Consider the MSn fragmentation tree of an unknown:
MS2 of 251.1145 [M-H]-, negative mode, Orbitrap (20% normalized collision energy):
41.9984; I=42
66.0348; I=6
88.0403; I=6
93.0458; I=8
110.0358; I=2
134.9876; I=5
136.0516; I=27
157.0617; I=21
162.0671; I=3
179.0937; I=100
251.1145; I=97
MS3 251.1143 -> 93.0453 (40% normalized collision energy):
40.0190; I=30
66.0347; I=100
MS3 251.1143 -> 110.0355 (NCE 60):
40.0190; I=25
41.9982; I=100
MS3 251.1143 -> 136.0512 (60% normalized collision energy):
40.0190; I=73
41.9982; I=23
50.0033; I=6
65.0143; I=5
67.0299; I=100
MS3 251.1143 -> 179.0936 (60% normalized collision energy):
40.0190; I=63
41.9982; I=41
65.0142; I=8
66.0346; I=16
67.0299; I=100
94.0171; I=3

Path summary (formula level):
C11H15N4O3- -(C6H10N2O3)-> C5H5N2-
C11H15N4O3- -(C7H11NO2)-> C4H4N3O-
C11H15N4O3- -(C5H9NO2)-> C6H6N3O-
C11H15N4O3- -(C3H4O2)-> C8H11N4O-
1. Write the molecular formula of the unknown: C11H16N4O3
2. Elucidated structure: COCC(=O)N1CCN(C(=O)c2ccn[nH]2)CC1
